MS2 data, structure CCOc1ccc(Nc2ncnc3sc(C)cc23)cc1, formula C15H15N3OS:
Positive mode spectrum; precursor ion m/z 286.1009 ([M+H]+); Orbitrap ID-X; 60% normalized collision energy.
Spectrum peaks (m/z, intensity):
	258.069	999
	228.059	701
	109.052	611
	124.021	541
	149.017	351
	229.067	309
	108.044	292
	257.062	241
